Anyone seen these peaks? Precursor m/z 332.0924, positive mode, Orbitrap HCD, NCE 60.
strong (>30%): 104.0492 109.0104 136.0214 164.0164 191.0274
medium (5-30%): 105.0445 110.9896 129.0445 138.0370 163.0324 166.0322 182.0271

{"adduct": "[M+H]+", "precursor_ion": "C13H14N7O2S+", "formula": "C13H13N7O2S", "rdbe": "11", "groups": "amide; thiophene", "smiles": "Cc1noc(CNC(=O)c2c(-n3cnnn3)sc3c2CCC3)n1"}
